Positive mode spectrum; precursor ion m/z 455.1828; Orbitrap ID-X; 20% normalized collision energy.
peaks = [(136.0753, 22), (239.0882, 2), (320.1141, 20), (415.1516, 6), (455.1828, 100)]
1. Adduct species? [M+H]+
2. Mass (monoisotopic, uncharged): 454.1753
3. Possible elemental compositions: C25H22N6O3 (+0.4 ppm), C23H24F2N6S (+0.9 ppm), C19H32FO9P (-2.8 ppm), C15H29F3N2O10 (-4.2 ppm); 118 CHNOPSFCl formulas within 5 ppm
4. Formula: C25H22N6O3
5. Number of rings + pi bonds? 18
6. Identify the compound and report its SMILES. CC#CC(=O)N1CCC(n2c(=O)n(-c3ccc(Oc4ccccc4)cc3)c3c(N)ncnc32)C1
7. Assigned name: Tirabrutinib
